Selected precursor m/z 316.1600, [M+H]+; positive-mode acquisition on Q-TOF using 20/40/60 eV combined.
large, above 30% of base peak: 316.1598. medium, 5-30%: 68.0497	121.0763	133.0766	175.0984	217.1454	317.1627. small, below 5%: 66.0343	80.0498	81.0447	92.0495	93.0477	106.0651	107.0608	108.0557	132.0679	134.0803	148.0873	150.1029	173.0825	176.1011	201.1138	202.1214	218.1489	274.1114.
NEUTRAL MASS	315.1518
PRECURSOR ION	C16H22N5S+
FRAGMENTS	148.0873 C8H10N3+; 133.0766 C8H9N2+; 121.0763 C7H9N2+
FORMULA	C16H21N5S
RDBE	9
GROUPS	pyrimidine
SMILES	Cc1cc(Sc2nnc(C(C)C)n2C2CC2)nc(C2CC2)n1
NAME	2-cyclopropyl-4-{[4-cyclopropyl-5-(propan-2-yl)-4H-1,2,4-triazol-3-yl]sulfanyl}-6-methylpyrimidine
